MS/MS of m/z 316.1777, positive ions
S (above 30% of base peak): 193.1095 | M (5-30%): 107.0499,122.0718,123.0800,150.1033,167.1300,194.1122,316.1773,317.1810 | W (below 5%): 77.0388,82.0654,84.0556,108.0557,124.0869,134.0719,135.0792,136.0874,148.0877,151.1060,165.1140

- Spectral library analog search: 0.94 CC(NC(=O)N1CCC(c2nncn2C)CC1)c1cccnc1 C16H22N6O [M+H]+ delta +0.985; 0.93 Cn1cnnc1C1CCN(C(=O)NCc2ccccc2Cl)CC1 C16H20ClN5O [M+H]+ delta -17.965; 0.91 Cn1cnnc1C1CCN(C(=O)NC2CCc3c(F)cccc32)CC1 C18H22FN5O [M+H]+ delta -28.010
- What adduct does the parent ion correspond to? [M+H]+
- Mass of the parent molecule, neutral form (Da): 315.1695
- What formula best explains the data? C16H21N5O2
- Predicted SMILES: C1(c2nncn2C)CCN(C(=O)NCc2cccc(O)c2)CC1
- Identity: N-[(3-hydroxyphenyl)methyl]-4-(4-methyl-4H-1,2,4-triazol-3-yl)piperidine-1-carboxamide
- Which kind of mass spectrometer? Bruker timsTOF Pro 2
- Collision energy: stepped 20/40/60 eV
- CCS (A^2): 169.5
